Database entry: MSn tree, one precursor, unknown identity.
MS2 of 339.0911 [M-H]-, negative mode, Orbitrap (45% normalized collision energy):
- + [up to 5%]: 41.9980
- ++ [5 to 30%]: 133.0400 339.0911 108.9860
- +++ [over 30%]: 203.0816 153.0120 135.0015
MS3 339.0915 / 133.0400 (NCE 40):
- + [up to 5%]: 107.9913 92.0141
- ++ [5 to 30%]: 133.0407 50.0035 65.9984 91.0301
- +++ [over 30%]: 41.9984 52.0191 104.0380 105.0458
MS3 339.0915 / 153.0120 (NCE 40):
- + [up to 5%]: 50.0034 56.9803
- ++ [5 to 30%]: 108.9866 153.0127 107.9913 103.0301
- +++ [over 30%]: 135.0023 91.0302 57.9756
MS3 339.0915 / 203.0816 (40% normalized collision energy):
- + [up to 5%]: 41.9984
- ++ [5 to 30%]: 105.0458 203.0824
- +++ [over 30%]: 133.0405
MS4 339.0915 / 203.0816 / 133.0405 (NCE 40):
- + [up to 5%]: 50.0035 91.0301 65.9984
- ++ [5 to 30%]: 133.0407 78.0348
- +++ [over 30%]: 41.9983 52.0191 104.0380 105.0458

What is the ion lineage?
C17H15N4O2S-, minus C10H10N2OS gives C7H5N2O-
C17H15N4O2S-, minus C6H4N2S gives C11H11N2O2-, minus C4H6O gives C7H5N2O-
1. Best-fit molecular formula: C17H16N4O2S
2. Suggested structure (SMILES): c1cc(NC(=O)CCC)ccc1NC(=O)c1ccc2nsnc2c1
